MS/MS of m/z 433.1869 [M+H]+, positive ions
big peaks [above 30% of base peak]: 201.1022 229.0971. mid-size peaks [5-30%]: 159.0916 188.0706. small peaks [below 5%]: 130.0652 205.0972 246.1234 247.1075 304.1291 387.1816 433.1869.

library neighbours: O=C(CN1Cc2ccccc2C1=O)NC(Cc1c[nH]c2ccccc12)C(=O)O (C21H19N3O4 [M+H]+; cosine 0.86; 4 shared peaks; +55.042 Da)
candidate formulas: C24H24N4O4 (-0.3 ppm), C15H26FN8O4P (-0.6 ppm), C24H27ClF2N2O (+3.8 ppm); 83 CHNOPSFCl formulas within 5 ppm
formula: C24H24N4O4
diagnostic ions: 159.0916 = tryptophan immonium
smiles: COc1ccc(-c2n[nH]c(C)c2CC(=O)NC(Cc2c[nH]c3ccccc23)C(=O)O)cc1
name: (2S)-3-(1H-Indol-3-YL)-2-((2-(3-(4-methoxyphenyl)-5-methyl-1H-pyrazol-4-YL)acetyl)amino)propanoic acid
instrument: Orbitrap ID-X
collision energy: 30% (normalized)
